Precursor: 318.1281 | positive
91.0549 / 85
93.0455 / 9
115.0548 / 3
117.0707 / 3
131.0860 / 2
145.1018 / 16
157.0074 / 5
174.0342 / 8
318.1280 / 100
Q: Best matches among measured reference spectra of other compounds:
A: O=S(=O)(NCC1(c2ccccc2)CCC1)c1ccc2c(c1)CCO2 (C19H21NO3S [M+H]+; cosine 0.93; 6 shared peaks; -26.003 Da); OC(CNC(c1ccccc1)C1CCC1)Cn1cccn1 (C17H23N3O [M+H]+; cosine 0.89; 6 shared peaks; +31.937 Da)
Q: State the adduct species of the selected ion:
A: [M+H]+
Q: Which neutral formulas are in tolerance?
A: C24H15N (+1.2 ppm), C16H16F5N (+1.7 ppm), C16H19N3O2S (+3.2 ppm), C18H20ClNO2 (+8.1 ppm); 49 CHNOPSFCl formulas within 10 ppm
Q: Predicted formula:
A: C16H19N3O2S
Q: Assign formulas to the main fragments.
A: 157.0074 C5H5N2O2S+, 145.1018 C11H13+, 93.0455 C5H5N2+, 91.0549 C7H7+
Q: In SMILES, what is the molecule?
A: NS(=O)(=O)c1cccnc1NCC1(c2ccccc2)CCC1
Q: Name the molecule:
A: 2-{[(1-phenylcyclobutyl)methyl]amino}pyridine-3-sulfonamide
Q: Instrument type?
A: Bruker timsTOF Pro 2
Q: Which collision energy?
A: 20/40/60 eV combined
Q: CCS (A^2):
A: 169.0
